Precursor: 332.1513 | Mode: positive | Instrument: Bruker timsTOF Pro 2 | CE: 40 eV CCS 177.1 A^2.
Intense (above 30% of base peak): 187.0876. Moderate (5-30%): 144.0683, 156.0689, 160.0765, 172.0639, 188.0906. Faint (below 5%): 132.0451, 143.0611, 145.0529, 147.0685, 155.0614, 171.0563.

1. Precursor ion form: [M+H]+
2. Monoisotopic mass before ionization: 331.1433
3. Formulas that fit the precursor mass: C16H26FNOS2 (+0.1 ppm), C11H19ClFN9 (+1.3 ppm), C19H17N5O (+2.2 ppm), C11H27ClN3O4P (+3.8 ppm), C11H24ClF2N5S (+9.4 ppm); 42 CHNOPSFCl formulas within 10 ppm
4. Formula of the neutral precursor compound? C19H17N5O
5. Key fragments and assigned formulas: 187.0876 C11H11N2O+; 171.0563 C10H7N2O+; 156.0689 C10H8N2+; 155.0614 C10H7N2+; 144.0683 C9H8N2+; 143.0611 C9H7N2+
6. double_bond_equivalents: 14
7. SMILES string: COc1ccc(-n2ccc(CNc3cnc4ccccc4n3)n2)cc1
